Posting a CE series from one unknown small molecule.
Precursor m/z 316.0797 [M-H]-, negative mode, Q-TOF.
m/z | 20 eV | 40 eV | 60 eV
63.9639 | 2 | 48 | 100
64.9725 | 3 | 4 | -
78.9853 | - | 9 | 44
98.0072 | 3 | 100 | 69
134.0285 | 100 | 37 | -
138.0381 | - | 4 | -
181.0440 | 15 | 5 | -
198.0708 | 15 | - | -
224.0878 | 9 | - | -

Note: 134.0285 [C4H8NO2S-] is the top peak at low CE, replaced by 63.9639 [O2S-] once the energy is high.
Question: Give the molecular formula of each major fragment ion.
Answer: 198.0708 C8H12N3OS-, 181.0440 C8H9N2OS-, 134.0285 C4H8NO2S-, 98.0072 C4H4NS-, 78.9853 CH3O2S-, 63.9639 O2S-
Question: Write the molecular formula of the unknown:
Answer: C12H19N3O3S2
Question: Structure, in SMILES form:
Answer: CCC(NC(=O)N1CCS(=O)(=O)CC1)c1nc(C)cs1
